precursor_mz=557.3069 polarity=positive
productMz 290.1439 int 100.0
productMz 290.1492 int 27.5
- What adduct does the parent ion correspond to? [2M+Na]+
- Determine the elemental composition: C13H21N3O3
- Instrument: Bruker timsTOF Pro 2
- Collision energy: 60 eV
- Collision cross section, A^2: 230.1
